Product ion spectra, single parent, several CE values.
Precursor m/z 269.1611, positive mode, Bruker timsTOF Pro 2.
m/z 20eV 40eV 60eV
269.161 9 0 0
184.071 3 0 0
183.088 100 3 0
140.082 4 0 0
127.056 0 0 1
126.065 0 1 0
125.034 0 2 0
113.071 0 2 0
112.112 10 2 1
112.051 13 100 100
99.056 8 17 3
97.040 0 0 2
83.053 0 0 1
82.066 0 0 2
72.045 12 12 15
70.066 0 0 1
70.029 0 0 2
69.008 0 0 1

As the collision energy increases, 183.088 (C7H11N4O2+) gives way to 112.051 (C4H6N3O+) as the dominant ion.
adduct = [M+H]+
fragments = 183.088 C7H11N4O2+, 112.112 C7H14N+, 112.051 C4H6N3O+, 72.045 C3H6NO+
formula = C12H20N4O3
smiles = CCC1(C)COCCN1C(=O)Cn1ncn(C)c1=O
